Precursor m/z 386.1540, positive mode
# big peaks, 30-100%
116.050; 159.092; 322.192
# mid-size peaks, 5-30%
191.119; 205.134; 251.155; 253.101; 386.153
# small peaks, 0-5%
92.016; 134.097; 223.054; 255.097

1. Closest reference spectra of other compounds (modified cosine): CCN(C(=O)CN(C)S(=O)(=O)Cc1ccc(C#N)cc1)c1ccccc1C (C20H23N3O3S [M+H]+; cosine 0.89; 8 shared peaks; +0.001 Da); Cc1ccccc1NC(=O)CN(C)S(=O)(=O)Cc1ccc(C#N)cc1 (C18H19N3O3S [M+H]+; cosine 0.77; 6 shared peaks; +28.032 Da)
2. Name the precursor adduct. [M+H]+
3. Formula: C20H23N3O3S
4. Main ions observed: 205.134 C12H17N2O+, 191.119 C11H15N2O+, 159.092 C10H11N2+, 116.050 C8H6N+
5. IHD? 11
6. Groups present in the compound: amide; nitrile; sulfonamide; benzene ring
7. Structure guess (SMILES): Cc1cc(C)c(NC(=O)CN(C)S(=O)(=O)Cc2ccc(C#N)cc2)c(C)c1
8. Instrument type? Bruker timsTOF Pro 2
9. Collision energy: 20 eV
10. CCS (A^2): 187.7
